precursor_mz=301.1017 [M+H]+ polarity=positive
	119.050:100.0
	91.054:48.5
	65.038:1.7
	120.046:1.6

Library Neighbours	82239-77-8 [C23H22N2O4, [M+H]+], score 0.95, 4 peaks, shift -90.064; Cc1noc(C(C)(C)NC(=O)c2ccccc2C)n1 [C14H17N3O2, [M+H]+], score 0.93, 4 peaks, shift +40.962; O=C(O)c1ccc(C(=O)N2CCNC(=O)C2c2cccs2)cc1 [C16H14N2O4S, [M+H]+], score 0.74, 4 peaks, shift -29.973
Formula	C16H16N2O2S
Smiles	Cc1ccccc1C(=O)Nc1sc2c(c1C(N)=O)CCC2
Instrument	Bruker timsTOF Pro 2
Collision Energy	40 eV
Ccs	168.2
